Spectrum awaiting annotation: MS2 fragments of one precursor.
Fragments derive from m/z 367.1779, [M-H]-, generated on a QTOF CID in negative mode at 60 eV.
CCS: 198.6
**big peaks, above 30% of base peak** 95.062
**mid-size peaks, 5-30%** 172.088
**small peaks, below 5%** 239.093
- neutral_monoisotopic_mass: 368.1848
- Give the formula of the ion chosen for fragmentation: C20H23N4O3-
- Major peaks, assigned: 239.093 C13H11N4O-, 172.088 C10H10N3-, 95.062 C5H7N2-
- Fragment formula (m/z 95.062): C5H7N2-
- What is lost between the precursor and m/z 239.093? C7H12O2
- Identify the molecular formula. C20H24N4O3
- Rings/DBs: 11
- Detected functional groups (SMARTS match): carboxylic acid; amide; pyridine; pyrrolidine; pyrazole
- What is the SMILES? Cc1cc(C)n(-c2ccc(C(=O)N3C(C(=O)O)CC4CCCCC43)cn2)n1
- Can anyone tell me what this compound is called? 1-[6-(3,5-dimethyl-1H-pyrazol-1-yl)pyridine-3-carbonyl]-octahydro-1H-indole-2-carboxylic acid
